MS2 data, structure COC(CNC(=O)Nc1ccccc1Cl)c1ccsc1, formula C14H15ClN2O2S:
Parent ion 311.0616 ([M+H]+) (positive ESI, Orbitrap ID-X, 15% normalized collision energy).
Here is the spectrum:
large, > 30 %: m/z 126.037 [C6H8NS+]; 279.035 [C13H12ClN2OS+]
medium, 5–30 %: m/z 128.026 [C6H7ClN+]
